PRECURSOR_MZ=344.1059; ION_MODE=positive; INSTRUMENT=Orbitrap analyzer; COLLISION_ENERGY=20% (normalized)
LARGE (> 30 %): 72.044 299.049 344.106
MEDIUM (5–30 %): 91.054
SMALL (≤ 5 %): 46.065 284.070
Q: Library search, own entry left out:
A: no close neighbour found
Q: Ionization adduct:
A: [M+H]+
Q: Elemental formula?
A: C17H17N3O3S
Q: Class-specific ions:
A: 91.054 = benzyl/tropylium
Q: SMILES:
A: Cc1c(C(=O)N(C)C)sc2[nH]c(=O)n(Cc3ccccc3)c(=O)c12
